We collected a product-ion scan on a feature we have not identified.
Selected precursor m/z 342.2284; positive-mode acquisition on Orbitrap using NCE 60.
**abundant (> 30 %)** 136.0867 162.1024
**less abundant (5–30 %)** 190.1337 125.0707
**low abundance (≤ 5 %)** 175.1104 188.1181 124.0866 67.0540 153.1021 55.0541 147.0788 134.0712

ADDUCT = [M+H]+
FORMULA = C19H27N5O
SMILES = O(CC1CCN(c2ncc(CC)cn2)C1)c1ccc(C(C)(C)C)nn1
